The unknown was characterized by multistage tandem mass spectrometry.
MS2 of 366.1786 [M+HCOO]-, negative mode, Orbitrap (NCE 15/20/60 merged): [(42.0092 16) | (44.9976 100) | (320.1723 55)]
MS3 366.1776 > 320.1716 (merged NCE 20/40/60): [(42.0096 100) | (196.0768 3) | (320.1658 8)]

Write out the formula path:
C16H24N5O5- -(CH2O2)-> C15H22N5O3-
Formula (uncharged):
C15H23N5O3
Structure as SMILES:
CCCCn1nnnc1NCc1ccc(OC)c(OC)c1OC
